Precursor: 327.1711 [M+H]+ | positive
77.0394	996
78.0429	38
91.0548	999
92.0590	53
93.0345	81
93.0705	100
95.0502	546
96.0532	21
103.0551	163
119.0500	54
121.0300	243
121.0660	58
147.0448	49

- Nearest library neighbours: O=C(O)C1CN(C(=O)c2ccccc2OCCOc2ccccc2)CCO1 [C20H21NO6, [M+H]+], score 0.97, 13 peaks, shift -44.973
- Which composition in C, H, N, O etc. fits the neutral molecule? C19H22N2O3
- What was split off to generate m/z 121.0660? C11H14N2O2
- What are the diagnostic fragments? 77.0394 = phenyl
- Functional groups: amide, primary amine, benzene ring, pyrrolidine
- Output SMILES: c1ccc(C(=O)N2CCC(N)C2)c(OCCOc2ccccc2)c1
- Which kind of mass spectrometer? Bruker timsTOF Pro 2
- Collision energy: 60 eV
- Collision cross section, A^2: 177.2
